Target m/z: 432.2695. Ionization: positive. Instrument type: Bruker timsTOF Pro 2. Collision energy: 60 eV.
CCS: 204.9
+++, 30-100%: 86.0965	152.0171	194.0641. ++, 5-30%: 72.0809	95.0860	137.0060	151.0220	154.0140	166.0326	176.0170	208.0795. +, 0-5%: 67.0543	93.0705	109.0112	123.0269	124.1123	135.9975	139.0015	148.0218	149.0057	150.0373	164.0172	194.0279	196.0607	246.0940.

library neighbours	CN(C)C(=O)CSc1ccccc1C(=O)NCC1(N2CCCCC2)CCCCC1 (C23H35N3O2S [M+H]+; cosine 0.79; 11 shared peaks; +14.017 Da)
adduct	[M+H]+
neutral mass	431.2606
candidate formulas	C19H40F3N3S2 (+1.5 ppm), C17H37N9S2 (+2.1 ppm), C24H37N3O2S (+3.7 ppm), C16H33N9O5 (+4.1 ppm); 67 CHNOPSFCl formulas within 10 ppm
formula	C24H37N3O2S
fragments	194.0641 C10H12NOS+; 176.0170 C9H6NOS+; 166.0326 C8H8NOS+; 152.0171 C7H6NOS+; 137.0060 C7H5OS+; 95.0860 C7H11+; 86.0965 C5H12N+; 72.0809 C4H10N+
name	N-{[1-(piperidin-1-yl)cyclohexyl]methyl}-2-({[(propan-2-yl)carbamoyl]methyl}sulfanyl)benzamide
smiles	CC(C)NC(=O)CSc1ccccc1C(=O)NCC1(N2CCCCC2)CCCCC1
